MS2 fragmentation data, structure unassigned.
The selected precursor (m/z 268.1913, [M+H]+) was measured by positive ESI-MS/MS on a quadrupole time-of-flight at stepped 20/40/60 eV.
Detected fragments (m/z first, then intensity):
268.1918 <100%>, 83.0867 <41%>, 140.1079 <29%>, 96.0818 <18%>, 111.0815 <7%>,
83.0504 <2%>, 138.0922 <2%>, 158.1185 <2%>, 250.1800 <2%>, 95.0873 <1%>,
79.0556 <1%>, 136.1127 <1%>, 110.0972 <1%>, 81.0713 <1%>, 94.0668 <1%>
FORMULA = C15H25NO3
SMILES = CCC1(C(=O)N2CCCC(CCC(=O)O)C2)CCC1
